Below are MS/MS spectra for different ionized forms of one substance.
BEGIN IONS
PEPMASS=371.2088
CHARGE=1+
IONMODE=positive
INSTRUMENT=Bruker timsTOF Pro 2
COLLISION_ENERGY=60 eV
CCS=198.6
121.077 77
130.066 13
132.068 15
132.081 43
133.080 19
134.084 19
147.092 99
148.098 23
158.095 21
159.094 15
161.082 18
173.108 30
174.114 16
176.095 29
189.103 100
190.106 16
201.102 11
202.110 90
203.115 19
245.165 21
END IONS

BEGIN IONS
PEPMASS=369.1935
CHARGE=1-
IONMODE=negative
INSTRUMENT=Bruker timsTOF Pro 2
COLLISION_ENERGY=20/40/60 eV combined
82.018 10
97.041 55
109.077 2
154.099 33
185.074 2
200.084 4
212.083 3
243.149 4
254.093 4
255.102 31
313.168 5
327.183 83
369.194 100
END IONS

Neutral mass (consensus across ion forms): 370.2015 from 371.2088 as [M+H]+, 370.2008 from 369.1935 as [M-H]-
FORMULA: C20H26N4O3
FRAGMENTS: from the [M-H]- precursor, 327.183 C18H23N4O2-, 313.168 C17H21N4O2-, 154.099 C7H12N3O-, 97.041 C4H5N2O-, 82.018 C3H2N2O-
SMILES: CCCCC(Nc1ccc2c(c1)CCCC(=O)N2)C(=O)Nc1cc(C)on1
